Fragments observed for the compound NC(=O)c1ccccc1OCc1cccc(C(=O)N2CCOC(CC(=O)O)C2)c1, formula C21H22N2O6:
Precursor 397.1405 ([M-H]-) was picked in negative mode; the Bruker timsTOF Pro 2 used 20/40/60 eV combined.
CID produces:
Large (> 30 %): 397.1402 [C21H21N2O6-] 136.0406 [C7H6NO2-] | Medium (5–30 %): 353.1504 [C20H21N2O4-] 270.0771 118.0298 [C7H4NO-] | Small (≤ 5 %): 313.1190 [C17H17N2O4-] 233.1294 183.0813 [C13H11O-] 120.0454 [C7H6NO-] 93.0346 [C6H5O-]
